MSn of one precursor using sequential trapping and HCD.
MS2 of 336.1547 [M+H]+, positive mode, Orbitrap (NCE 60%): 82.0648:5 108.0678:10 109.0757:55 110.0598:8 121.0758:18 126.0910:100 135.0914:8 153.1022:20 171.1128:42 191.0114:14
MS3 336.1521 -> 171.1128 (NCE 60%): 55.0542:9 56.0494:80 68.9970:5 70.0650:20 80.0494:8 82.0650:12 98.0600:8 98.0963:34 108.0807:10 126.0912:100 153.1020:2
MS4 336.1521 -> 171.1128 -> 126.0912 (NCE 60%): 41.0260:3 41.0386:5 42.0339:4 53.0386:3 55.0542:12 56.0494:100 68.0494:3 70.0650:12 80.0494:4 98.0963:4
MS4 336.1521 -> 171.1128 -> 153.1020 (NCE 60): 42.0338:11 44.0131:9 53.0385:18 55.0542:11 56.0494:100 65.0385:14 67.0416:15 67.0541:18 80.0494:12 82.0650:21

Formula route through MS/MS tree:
C16H22N3O5+ -(C8H7NO3)-> C8H15N2O2+ -(CH3NO)-> C7H12NO+
C16H22N3O5+ -(C8H7NO3)-> C8H15N2O2+ -(H2O)-> C8H13N2O+
1. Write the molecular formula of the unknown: C16H21N3O5
2. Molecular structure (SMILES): CC(C(=O)Nc1ccc2c(c1)OCO2)N1CCCC(O)(C(N)=O)C1
